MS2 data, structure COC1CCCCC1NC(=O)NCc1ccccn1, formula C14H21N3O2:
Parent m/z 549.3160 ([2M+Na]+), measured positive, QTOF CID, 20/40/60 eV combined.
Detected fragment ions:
strong (>30%): 286.1536 [C14H21N3NaO2+]
medium (5-30%): 131.0588 [C6H8N2Na+]
weak (<5%): 152.1057 [C7H15NNaO+]
